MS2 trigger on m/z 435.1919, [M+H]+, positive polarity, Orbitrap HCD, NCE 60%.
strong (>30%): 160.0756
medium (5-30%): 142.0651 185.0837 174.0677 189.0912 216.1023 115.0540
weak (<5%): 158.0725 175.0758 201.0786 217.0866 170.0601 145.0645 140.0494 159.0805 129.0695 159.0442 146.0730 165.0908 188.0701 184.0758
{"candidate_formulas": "C25H26N2O5 (+1.0 ppm), C17H27F5N2O5 (+1.4 ppm), C13H26F4N8O2S (+2.5 ppm), C22H33ClF2O2S (-2.7 ppm), C12H31ClN8O5S (+4.5 ppm); 86 CHNOPSFCl formulas within 5 ppm", "formula": "C25H26N2O5", "fragments": "189.0912 C12H13O2+; 185.0837 C12H11NO+; 174.0677 C11H10O2+; 160.0756 C10H10NO+; 142.0651 C10H8N+", "smiles": "COC(=O)CC1c2cc(OC)c(OC)cc2CCN1C(=O)c1cc(C)c2ccccc2n1"}
